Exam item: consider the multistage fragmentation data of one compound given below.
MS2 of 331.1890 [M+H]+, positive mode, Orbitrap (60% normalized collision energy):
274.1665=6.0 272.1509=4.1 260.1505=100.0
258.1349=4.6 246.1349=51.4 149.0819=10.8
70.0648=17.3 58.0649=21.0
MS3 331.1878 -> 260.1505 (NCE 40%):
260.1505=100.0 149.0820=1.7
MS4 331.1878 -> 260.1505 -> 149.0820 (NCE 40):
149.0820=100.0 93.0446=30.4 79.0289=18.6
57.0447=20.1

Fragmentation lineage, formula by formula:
C16H23N6O2+ -(C3H5NO)-> C13H18N5O+ -(C6H9NO)-> C7H9N4+
Formula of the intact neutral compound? C16H22N6O2. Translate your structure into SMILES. CN1CCN(c2cc(N3CCC4(CNC(=O)C4)C3)ncn2)CC1=O.
